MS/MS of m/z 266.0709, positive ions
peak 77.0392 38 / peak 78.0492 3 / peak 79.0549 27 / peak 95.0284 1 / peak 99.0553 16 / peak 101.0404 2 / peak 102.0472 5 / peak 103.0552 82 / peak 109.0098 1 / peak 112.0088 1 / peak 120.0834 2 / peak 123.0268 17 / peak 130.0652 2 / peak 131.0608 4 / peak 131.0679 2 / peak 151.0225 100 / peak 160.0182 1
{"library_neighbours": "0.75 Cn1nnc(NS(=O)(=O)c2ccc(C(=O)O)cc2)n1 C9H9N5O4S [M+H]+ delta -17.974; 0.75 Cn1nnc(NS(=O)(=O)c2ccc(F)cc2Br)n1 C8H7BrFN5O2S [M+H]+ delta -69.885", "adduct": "[M+H-NH3]+", "formula": "C10H14N6O2S", "fragments": "151.0225 C8H7OS+; 123.0268 C7H7S+; 103.0552 C8H7+; 102.0472 C8H6+; 79.0549 C6H7+; 77.0392 C6H5+", "diagnostic_ions": "77.0392 = phenyl", "smiles": "CC(N)c1ccc(S(=O)(=O)Nc2nnn(C)n2)cc1", "instrument": "Bruker timsTOF Pro 2", "collision_energy": "40 eV", "ccs": "156.7"}
